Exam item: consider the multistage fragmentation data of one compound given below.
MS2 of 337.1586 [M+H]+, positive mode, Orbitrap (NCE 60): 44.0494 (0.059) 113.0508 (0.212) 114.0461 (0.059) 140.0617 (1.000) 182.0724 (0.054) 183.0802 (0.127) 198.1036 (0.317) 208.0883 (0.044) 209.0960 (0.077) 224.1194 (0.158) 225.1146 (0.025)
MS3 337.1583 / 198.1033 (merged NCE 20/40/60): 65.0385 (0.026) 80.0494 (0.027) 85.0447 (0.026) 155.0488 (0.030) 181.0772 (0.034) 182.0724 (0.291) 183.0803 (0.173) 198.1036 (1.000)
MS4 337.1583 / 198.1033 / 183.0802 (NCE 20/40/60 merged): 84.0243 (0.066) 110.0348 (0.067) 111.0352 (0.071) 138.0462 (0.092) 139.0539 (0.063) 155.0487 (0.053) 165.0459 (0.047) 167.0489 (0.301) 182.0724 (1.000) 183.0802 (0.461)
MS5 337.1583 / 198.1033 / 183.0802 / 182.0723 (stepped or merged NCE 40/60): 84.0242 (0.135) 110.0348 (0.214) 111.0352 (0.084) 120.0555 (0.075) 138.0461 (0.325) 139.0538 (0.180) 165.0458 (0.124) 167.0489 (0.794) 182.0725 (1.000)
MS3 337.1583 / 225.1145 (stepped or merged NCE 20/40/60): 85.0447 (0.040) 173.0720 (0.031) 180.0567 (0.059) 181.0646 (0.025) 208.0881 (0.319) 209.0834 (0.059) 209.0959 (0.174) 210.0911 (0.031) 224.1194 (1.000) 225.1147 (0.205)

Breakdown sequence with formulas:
C15H19F2N6O+, minus C6H6FN3 gives C9H13FN3O+, minus CH3 gives C8H10FN3O+, minus H gives C8H9FN3O+
C15H19F2N6O+, minus C5H5FN2 gives C10H14FN4O+
{"formula": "C15H18F2N6O", "smiles": "c1(C(C)C)nc(N2CCN(c3ncncc3F)CC2)[nH]c(=O)c1F"}
